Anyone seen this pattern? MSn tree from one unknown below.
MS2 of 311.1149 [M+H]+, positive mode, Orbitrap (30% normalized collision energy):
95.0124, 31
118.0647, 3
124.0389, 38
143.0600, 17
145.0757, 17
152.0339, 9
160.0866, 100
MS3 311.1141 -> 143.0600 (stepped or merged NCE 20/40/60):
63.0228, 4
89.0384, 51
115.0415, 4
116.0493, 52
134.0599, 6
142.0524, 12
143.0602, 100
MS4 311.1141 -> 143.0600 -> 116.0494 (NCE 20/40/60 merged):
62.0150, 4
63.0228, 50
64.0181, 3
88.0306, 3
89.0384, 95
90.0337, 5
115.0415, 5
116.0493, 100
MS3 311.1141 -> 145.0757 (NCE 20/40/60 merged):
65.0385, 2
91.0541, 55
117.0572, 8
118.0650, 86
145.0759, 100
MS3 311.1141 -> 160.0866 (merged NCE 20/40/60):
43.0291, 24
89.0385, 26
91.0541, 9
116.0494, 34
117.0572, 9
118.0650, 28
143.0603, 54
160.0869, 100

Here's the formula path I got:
C16H15N4O3+ -(C7H8N2O3)-> C9H7N2+ -(CHN)-> C8H6N+
C16H15N4O3+ -(C7H6N2O3)-> C9H9N2+
C16H15N4O3+ -(C7H5NO3)-> C9H10N3+
What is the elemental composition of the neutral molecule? C16H14N4O3. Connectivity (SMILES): O=C(CNC(=O)c1ccco1)NN=Cc1c[nH]c2ccccc12.
